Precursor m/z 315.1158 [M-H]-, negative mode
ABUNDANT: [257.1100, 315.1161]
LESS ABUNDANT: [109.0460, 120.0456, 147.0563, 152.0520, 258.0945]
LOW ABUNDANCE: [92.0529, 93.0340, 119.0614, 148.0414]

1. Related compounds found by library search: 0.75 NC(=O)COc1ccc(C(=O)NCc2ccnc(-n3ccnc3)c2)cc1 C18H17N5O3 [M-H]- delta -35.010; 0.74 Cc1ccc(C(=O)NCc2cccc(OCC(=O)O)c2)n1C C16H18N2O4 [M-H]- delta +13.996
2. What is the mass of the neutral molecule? 316.1223
3. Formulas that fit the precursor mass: C17H17FN2O3 (+2.4 ppm), C12H26ClO5P (+7.7 ppm), C12H15F3N6O (-9.1 ppm); 54 CHNOPSFCl formulas within 10 ppm
4. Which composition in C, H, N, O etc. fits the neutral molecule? C17H17FN2O3
5. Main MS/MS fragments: 258.0945 C15H13FNO2-; 257.1100 C15H14FN2O-; 152.0520 C8H7FNO-; 120.0456 C7H6NO-; 109.0460 C7H6F-
6. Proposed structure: Cc1cc(C(=O)NCc2cccc(OCC(N)=O)c2)ccc1F
7. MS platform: Bruker timsTOF Pro 2
8. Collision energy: 20/40/60 eV combined
9. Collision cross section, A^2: 174.5
